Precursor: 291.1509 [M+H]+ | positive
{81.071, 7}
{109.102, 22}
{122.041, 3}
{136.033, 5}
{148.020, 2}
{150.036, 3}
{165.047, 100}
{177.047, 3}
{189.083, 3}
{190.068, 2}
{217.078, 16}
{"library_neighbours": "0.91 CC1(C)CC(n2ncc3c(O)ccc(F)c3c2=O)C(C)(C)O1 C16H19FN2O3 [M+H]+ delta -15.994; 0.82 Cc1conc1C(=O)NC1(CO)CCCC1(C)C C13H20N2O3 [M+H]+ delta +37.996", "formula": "C16H19FN2O2", "smiles": "CC1(C)CC(n2ncc3cc(F)ccc3c2=O)C(C)(C)O1", "name": "6-fluoro-2-(2,2,5,5-tetramethyloxolan-3-yl)-1,2-dihydrophthalazin-1-one", "instrument": "Bruker timsTOF Pro 2", "collision_energy": "40 eV", "ccs": "163.7"}
